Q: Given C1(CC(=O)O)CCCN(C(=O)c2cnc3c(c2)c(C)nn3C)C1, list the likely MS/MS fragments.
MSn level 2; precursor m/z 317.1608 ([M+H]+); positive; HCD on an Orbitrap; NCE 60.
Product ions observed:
[107.0602/8  119.0601/10  121.0758/11  146.0711/12 [C8H8N3+]  148.0867/29 [C8H10N3+]  164.0818/38  174.0662/100 [C9H8N3O+]  176.0818/59 [C9H10N3O+]]
